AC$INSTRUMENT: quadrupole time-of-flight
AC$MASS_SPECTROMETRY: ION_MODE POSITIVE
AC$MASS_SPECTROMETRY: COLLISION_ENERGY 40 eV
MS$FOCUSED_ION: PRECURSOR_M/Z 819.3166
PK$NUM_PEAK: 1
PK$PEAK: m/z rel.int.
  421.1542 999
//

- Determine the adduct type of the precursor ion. [2M+Na]+
- Give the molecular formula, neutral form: C22H23FN2O4
